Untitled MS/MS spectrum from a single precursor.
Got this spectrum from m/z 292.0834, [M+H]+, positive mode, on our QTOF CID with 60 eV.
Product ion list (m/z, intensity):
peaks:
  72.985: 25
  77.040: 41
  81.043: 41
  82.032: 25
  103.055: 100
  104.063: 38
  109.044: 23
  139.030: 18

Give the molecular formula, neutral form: C14H14ClN3O2. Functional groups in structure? amide; methoxy; benzene ring; aryl chloride. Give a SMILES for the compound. c1(C(C)NC(=O)c2ccc(OC)nn2)cccc(Cl)c1.
